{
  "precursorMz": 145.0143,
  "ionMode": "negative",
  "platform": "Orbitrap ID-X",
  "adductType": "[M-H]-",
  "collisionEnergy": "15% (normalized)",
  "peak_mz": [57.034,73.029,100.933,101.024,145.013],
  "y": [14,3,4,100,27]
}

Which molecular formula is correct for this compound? C5H6O5
In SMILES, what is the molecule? O=C(O)CCC(=O)C(=O)O
Compound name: 2-ketoglutaric acid
